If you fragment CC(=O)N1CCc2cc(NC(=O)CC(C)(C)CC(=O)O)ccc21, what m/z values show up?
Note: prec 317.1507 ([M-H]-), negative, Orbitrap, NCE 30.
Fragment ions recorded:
- 273.1598 : 100
- 317.1495 : 25
- 175.0871 : 20
- 97.0655 : 11
- 141.0553 : 5
